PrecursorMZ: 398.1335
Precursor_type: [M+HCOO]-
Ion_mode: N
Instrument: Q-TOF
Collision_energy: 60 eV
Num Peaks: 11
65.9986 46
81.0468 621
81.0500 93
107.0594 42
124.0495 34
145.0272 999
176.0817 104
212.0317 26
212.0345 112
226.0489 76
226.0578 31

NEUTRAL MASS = 353.1351
FORMULA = C17H18F3N3O2
PRECURSOR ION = C18H19F3N3O4-
SMILES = Cn1cc(C(=O)NC2(c3cccc(C(F)(F)F)c3)CCOCC2)cn1
NAME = 1-methyl-N-{4-[3-(trifluoromethyl)phenyl]oxan-4-yl}-1H-pyrazole-4-carboxamide
